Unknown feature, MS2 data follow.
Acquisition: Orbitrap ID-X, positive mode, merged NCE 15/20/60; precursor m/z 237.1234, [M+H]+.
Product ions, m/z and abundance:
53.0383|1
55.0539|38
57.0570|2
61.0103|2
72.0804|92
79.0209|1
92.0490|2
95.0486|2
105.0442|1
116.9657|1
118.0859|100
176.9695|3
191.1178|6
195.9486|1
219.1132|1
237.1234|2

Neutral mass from [M+H]+: 237.1234 - 1.0073 = 236.1161 Da.
Within 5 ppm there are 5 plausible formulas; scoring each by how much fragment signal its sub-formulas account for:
C12H16N2O3 +0.1 ppm, 97%
C10H18F2N2S +1.0 ppm, 54%
C6H17N6O2P +4.5 ppm, 94%
C9H17FN2O4 -4.7 ppm, 93%
C12H16N2O3 explains m/z 219.1132 as C12H15N2O2+, a fragment for which C6H17N6O2P has no subformula.
Fragment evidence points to C12H16N2O3; deviation +0.1 ppm, 6 rings plus double bonds.
What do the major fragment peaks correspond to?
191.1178 C11H15N2O+, loss of formic acid (or H2O + CO) (CH2O2)
118.0859 C5H12NO2+, loss of C7H5NO
72.0804 C4H10N+, loss of C8H7NO3; valine immonium
55.0539 C4H7+, loss of C8H10N2O3
The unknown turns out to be 2-[(anilinocarbonyl)amino]-3-methylbutanoic acid; its formula is C12H16N2O3 and its SMILES is CC(C)C(NC(=O)Nc1ccccc1)C(=O)O.
